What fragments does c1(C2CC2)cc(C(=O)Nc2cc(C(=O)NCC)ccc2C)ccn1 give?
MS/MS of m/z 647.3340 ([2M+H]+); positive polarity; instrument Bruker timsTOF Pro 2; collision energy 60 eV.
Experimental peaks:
  146.058 (6)
  172.075 (4)
  223.124 (4)
  251.119 (12)
  279.113 (100)
  324.170 (6)
